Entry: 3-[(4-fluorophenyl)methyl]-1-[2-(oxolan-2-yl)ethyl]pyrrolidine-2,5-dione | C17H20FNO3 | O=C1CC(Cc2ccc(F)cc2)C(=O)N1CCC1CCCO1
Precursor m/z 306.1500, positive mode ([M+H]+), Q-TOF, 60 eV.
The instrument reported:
strong (>30%): 109.045 135.060
medium (5-30%): 79.055 81.070 115.055 145.046 133.046 77.039 83.030
weak (<5%): 163.057
CCS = 163.0
